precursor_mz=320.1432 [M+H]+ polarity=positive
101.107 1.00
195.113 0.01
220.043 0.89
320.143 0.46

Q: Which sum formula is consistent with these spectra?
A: C16H21N3O2S
Q: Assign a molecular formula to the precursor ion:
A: C16H22N3O2S+
Q: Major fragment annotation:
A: 220.043 C11H10NO2S+, 101.107 C5H13N2+
Q: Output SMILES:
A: CN1CCN(C(=O)CC2CSc3ccccc3NC2=O)CC1
Q: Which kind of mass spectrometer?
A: Orbitrap ID-X
Q: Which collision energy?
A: 20% (normalized)
